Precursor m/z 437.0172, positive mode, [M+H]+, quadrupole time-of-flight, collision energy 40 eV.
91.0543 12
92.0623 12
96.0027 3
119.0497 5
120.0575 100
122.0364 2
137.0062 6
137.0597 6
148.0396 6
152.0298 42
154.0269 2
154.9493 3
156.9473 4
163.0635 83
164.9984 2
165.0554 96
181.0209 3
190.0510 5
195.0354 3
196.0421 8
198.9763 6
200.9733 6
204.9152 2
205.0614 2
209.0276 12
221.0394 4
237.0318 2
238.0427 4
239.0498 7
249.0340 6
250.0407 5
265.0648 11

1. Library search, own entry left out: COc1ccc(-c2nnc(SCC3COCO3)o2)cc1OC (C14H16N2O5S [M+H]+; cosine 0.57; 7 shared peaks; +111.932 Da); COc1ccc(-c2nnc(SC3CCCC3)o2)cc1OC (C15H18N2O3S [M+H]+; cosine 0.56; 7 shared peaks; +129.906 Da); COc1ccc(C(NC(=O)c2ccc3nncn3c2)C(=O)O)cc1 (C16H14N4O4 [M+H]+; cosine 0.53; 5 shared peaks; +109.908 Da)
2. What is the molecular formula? C18H17BrN2O4S
3. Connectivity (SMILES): COc1cc(-c2nnc(SCCOc3cccc(Br)c3)o2)ccc1OC
